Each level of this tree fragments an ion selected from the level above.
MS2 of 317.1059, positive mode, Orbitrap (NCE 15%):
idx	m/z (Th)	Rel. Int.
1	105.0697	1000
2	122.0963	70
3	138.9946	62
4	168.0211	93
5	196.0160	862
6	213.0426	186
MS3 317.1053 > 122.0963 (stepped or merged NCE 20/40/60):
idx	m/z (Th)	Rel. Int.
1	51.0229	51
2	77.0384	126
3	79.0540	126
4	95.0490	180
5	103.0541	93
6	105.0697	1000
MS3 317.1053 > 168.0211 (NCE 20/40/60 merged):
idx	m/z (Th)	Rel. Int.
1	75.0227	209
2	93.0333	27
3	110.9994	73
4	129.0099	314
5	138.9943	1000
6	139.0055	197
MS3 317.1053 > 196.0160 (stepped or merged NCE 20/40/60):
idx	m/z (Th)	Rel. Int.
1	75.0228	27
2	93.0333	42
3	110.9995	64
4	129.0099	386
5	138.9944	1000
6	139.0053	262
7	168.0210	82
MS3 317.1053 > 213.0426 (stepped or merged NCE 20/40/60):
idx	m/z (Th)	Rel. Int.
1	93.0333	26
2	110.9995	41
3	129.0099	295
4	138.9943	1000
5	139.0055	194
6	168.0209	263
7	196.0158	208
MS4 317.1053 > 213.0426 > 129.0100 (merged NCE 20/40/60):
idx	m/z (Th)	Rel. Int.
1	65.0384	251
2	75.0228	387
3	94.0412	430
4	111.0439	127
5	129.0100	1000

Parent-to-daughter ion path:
C17H18ClN2O2+ -(C9H6ClNO2)-> C8H12N+
C17H18ClN2O2+ -(C9H11NO)-> C8H7ClNO+
C17H18ClN2O2+ -(C8H11N)-> C9H7ClNO2+
C17H18ClN2O2+ -(C8H8)-> C9H10ClN2O2+
{"adduct": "[M+H]+", "formula": "C17H17ClN2O2", "smiles": "Clc1cccc(C(=O)NCC(=O)NC(C)c2ccccc2)c1"}
